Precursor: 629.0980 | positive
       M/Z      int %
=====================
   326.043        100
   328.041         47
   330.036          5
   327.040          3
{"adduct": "[2M+Na]+", "formula": "C12H15Cl2N3O2", "instrument": "Bruker timsTOF Pro 2", "collision_energy": "20 eV", "ccs": "229.4"}
